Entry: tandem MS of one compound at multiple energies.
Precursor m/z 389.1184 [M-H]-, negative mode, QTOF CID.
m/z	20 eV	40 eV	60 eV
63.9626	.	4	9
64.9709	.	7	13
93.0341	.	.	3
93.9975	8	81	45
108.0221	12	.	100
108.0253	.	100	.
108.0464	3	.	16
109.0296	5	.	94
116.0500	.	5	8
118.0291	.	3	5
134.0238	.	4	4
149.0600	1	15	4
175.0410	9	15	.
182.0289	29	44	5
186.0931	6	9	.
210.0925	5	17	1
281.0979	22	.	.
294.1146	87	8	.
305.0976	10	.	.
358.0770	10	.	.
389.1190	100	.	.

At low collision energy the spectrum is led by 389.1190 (C19H21N2O5S-); at high energy, 108.0221 (C6H4O2-) takes over.
Key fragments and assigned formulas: 294.1146 C18H16NO3-; 281.0979 C13H17N2O3S-; 210.0925 C14H12NO-; 182.0289 C8H8NO2S-; 175.0410 C10H7O3-; 149.0600 C9H9O2-; 109.0296 C6H5O2-; 108.0221 C6H4O2-
What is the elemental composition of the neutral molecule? C19H22N2O5S
Connectivity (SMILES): C(=O)(NCc1ccccc1CS(=O)(=O)NC)C1Oc2ccccc2OC1C
